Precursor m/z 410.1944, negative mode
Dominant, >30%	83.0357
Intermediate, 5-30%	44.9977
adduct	[M+HCOO]-
candidate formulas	C19H23N7O (-0.6 ppm), C21H26F3NO (-1.2 ppm), C16H32NO6P (-1.4 ppm), C17H32ClNO5 (-1.9 ppm); 20 CHNOPSFCl formulas within 5 ppm
formula	C19H23N7O
fragments	83.0357 C2H3N4-
smiles	Cc1nnnn1C(Cc1ccccc1)C(=O)NCc1cccc(N(C)C)n1
instrument	Orbitrap ID-X
collision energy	20% (normalized)
